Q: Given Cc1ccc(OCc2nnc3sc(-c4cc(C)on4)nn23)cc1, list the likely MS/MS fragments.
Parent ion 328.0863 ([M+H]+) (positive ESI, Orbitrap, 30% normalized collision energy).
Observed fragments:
strong (>30%): 83.9901 221.0366 220.0288 [C8H6N5OS+]
medium (5-30%): 328.0863 [C15H14N5O2S+]
weak (<5%): 208.0286 [C7H6N5OS+]
